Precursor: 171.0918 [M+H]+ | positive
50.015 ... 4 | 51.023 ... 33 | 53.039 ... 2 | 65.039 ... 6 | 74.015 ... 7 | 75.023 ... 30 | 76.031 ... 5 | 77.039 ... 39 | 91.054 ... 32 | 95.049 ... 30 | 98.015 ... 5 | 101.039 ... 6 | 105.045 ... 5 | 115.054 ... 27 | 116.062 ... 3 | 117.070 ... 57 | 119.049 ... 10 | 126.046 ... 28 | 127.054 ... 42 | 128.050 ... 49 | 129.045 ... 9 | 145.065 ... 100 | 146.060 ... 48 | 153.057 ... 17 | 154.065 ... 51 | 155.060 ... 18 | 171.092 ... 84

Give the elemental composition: C11H10N2. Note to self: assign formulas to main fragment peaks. 154.065 C11H8N+, 77.039 C6H5+, 75.023 C6H3+. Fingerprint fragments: 77.039 = phenyl. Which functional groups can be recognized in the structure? benzene ring; pyridine. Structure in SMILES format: c1nc(N)ccc1-c1ccccc1. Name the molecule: 2-Amino-5-phenylpyridine. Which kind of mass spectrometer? Orbitrap ID-X, MSn scans merged into one pseudo-MS2. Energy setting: stepped or merged NCE 20/40/60.
